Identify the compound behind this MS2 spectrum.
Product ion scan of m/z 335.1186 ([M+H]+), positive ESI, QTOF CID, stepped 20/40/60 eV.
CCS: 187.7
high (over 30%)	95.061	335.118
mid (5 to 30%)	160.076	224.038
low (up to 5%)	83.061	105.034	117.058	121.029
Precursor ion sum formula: C15H19N4O3S+. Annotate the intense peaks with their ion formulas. 224.038 C10H10NO3S+; 105.034 C7H5O+; 95.061 C5H7N2+; 83.061 C4H7N2+. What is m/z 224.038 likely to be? C10H10NO3S+. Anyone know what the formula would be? C15H18N4O3S. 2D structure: C=CCNS(=O)(=O)c1ccc(C(=O)NCc2nccn2C)cc1.
